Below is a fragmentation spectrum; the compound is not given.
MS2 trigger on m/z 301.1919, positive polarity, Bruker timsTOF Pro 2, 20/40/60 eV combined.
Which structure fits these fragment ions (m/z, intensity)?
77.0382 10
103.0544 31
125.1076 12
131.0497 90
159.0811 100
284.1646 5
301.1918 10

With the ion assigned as [M+H]+, the free molecule has mass 301.1919 - 1.0073 = 300.1846.
Searched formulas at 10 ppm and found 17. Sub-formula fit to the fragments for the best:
C9H26FN6O2P +2.4 ppm, 79%
C18H24N2O2 +2.8 ppm, 100%
C13H25ClN6 +5.7 ppm, 87%
In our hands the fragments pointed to C18H24N2O2: +2.8 ppm, RDBE 8.
Reading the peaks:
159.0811 C11H11O+, loss of C7H14N2O
131.0497 C9H7O+, loss of C9H18N2O
125.1076 C7H13N2+, loss of C11H12O2
103.0544 C8H7+, loss of C10H18N2O2
77.0382 C6H5+, loss of C12H20N2O2; phenyl
Putative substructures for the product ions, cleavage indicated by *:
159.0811 *C(=O)c1ccc(C2CCC2)cc1
77.0382 *c1ccc(*)cc1
What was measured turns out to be NC(=O)C1CCCC(NC(=O)c2ccc(C3CCC3)cc2)C1, i.e. C18H24N2O2.
